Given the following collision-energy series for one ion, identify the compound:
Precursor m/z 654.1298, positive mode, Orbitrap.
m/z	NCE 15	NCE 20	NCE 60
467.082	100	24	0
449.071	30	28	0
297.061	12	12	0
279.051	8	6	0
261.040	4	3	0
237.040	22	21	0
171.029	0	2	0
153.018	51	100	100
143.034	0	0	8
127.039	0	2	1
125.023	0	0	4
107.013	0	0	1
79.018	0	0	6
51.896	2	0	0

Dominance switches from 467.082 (C20H19O13+) to 153.018 (C7H5O4+) across the collision energy range.
- What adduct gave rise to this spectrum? [M+NH4]+
- Which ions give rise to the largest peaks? 467.082 C20H19O13+; 449.071 C20H17O12+; 297.061 C13H13O8+; 237.040 C11H9O6+; 153.018 C7H5O4+
- Elemental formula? C27H24O18
- Ontology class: Tannins
- NPClassifier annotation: Shikimates and Phenylpropanoids / Phenolic acids (C6-C1)
- Enter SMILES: O=C(OCC1OC(OC(=O)c2cc(O)c(O)c(O)c2)C(OC(=O)c2cc(O)c(O)c(O)c2)C(O)C1O)c1cc(O)c(O)c(O)c1
- Structure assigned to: 1,2,6-Trigalloylglucose
